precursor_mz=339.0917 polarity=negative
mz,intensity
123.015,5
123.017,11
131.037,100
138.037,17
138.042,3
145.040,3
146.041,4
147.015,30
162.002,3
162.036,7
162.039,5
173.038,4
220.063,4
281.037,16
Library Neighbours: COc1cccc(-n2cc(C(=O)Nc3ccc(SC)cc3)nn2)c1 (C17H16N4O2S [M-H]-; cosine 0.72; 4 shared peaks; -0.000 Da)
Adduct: [M-H]-
Formula: C17H16N4O2S
Fragments: 147.015 C8H5NS-; 145.040 C8H5N2O-; 138.037 C7H8NS-; 123.015 C6H5NS-
Smiles: COc1ccc(-n2cc(C(=O)Nc3cccc(SC)c3)nn2)cc1
Instrument: Bruker timsTOF Pro 2
Collision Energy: 40 eV
Ccs: 190.7
